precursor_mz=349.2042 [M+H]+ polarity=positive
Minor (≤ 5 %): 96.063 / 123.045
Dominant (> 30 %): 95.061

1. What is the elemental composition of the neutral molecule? C18H25FN4O2
2. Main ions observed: 95.061 C5H7N2+
3. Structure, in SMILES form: CCc1ccc(C(=O)N(C)CC2CC(F)CN2Cc2cnn(C)c2)o1
4. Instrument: Bruker timsTOF Pro 2
5. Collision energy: 60 eV
6. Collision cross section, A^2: 180.4
